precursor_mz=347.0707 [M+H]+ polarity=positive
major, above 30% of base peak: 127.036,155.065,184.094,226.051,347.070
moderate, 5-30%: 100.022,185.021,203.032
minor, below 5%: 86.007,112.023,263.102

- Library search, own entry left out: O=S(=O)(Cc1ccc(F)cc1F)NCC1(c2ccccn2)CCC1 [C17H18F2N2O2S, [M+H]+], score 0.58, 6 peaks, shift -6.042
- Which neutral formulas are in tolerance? C13H21ClF2O2S2 (-1.5 ppm), C14H16F2N2O2S2 (+3.7 ppm), C9H14F3N4O5P (-5.7 ppm), C10H17Cl2FN4O4 (+6.7 ppm), C18H15ClO5 (+7.6 ppm); 119 CHNOPSFCl formulas within 10 ppm
- Based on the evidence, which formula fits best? C14H16F2N2O2S2
- What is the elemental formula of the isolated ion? C14H17F2N2O2S2+
- Sum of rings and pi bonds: 7
- functional_groups: sulfonamide; benzene ring; thiazole; aryl fluoride
- Molecular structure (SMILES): CCN(CCc1nccs1)S(=O)(=O)Cc1c(F)cccc1F
- Instrument: Bruker timsTOF Pro 2
- Which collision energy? 20 eV
- CCS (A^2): 168.3
